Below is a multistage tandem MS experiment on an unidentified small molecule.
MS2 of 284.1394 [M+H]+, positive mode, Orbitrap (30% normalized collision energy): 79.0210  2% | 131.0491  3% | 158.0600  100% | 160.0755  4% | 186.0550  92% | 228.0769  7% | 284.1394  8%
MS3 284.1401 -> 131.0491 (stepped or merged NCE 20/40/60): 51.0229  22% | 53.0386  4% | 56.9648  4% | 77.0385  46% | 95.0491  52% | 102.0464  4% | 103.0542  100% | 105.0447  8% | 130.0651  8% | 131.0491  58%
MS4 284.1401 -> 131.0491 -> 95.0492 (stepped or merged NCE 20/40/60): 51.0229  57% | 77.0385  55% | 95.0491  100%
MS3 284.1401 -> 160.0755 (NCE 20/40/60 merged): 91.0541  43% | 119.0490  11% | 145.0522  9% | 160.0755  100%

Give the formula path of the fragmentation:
C16H18N3O2+ -(C6H8N2O)-> C10H10NO+
Q: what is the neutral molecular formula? C16H17N3O2
Structure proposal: CC(C)Cc1noc(-c2cc3ccccc3c(=O)n2C)n1
